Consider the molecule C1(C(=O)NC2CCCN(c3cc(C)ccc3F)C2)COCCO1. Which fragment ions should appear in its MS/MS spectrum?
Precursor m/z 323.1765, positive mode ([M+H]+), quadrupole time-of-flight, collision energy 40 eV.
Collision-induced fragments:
Major, > 30 %: m/z 192.1193 [C12H15FN+]
Moderate, 5–30 %: m/z 136.0564 [C8H7FN+], 138.0721 [C8H9FN+], 164.0880 [C10H11FN+]
Minor, ≤ 5 %: m/z 84.0810 [C5H10N+], 112.0762 [C6H10NO+], 150.0720 [C9H9FN+], 151.0793 [C9H10FN+], 177.0956 [C11H12FN+], 190.1033 [C12H13FN+], 198.1131 [C10H16NO3+]
